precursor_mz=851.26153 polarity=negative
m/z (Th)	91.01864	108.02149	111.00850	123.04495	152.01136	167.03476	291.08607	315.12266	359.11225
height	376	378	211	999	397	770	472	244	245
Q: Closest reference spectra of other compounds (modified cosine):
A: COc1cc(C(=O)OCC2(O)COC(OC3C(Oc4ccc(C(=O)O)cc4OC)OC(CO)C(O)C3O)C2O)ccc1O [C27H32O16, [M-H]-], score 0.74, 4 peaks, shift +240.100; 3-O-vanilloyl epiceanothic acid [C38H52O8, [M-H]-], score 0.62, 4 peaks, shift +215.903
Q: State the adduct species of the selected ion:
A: [M-H]-
Q: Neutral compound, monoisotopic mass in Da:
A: 852.2688
Q: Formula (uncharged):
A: C39H48O21
Q: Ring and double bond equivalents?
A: 16
Q: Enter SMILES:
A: COC(=O)C1=COC(OC2OC(CO)C(O)C(O)C2O)C(=CCOC(=O)c2ccc(OC3OC(CO)C(O)C(O)C3O)c(OC)c2)C1CC(=O)OCCc1ccc(O)cc1
Q: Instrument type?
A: Orbitrap ID-X
Q: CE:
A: stepped or merged NCE 15/20/60
